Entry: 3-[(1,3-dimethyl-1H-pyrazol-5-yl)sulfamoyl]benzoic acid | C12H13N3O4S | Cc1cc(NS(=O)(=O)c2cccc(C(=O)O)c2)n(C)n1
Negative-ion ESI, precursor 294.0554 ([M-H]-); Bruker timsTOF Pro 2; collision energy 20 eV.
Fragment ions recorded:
294.055 100 C12H12N3O4S-
250.065 17 C11H12N3O2S-
186.104 12
174.034 73 C5H8N3O2S-
139.994 43 C4H2N3OS-
120.022 4
110.072 37 C5H8N3-
